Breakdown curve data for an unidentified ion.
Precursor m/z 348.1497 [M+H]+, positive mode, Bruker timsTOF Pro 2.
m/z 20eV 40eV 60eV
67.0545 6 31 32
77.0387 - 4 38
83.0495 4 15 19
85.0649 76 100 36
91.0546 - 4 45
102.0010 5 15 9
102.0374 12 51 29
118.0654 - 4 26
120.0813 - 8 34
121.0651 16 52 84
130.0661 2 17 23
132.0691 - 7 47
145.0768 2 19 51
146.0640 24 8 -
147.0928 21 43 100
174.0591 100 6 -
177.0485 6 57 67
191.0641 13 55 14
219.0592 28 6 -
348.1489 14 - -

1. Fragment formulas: 174.0591 C7H12NO2S+, 146.0640 C6H12NOS+, 102.0374 C4H8NS+, 102.0010 C3H4NOS+, 91.0546 C7H7+, 85.0649 C5H9O+, 83.0495 C5H7O+, 77.0387 C6H5+
2. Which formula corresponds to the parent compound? C16H21N5O2S
3. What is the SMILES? Cc1ccc(C)c(-n2nnnc2SCC(=O)NCC2CCCO2)c1
